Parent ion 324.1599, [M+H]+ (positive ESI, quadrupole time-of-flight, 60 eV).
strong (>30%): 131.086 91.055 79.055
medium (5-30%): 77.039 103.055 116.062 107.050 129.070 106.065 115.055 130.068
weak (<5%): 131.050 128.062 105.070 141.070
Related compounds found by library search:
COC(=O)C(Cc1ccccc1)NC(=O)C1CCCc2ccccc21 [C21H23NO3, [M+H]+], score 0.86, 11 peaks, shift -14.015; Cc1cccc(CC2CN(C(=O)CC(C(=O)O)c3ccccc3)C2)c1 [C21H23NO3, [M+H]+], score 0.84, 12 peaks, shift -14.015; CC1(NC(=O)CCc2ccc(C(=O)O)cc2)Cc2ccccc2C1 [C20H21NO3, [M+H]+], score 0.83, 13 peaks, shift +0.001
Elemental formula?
C20H21NO3
Structural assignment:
C1CCc2ccccc2C1C(=O)NC(CC(=O)O)c1ccccc1
